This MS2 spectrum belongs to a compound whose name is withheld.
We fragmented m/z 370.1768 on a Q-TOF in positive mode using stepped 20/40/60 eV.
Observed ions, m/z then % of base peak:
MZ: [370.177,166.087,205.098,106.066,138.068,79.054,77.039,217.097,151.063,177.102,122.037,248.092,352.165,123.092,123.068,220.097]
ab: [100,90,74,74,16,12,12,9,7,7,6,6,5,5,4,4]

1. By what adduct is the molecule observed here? [M+H]+
2. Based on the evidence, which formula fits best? C20H23N3O4
3. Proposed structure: COc1cc(OC)cc(N2CC(C(=O)NCc3cccc(C)n3)CC2=O)c1
